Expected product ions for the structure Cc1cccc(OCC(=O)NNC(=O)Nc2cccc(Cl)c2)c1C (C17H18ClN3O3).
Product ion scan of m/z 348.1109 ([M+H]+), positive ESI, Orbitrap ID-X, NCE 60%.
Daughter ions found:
73.039 100 C2H5N2O+
123.080 44 C8H11O+
55.029 39 C2H3N2+
43.018 25 C2H3O+
128.026 21 C6H7ClN+
135.080 19 C9H11O+
147.080 13 C10H11O+
105.069 10 C8H9+
178.086 8 C10H12NO2+
160.075 7 C10H10NO+
93.057 5 C6H7N+
107.085 5 C8H11+
119.085 5 C9H11+
132.080 4 C9H10N+
95.085 3 C7H11+
122.072 3
